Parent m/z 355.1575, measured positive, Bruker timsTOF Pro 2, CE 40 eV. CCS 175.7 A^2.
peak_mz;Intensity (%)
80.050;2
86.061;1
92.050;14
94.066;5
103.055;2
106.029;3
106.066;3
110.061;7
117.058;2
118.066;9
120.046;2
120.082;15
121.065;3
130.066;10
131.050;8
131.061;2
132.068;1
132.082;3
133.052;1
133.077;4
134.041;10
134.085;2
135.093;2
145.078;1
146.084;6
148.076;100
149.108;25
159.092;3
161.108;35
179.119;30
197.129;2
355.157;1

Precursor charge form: [M+H]+. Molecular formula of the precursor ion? C19H20FN4O2+. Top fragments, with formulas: 146.084 C9H10N2+; 134.041 C8H5FN+; 121.065 C8H9O+. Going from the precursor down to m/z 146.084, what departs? C10H10FN2O2. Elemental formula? C19H19FN4O2. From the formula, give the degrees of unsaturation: 12. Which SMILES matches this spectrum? CN(C(=O)NCc1ccc(C#N)c(F)c1)C1CCOC1c1cccnc1.
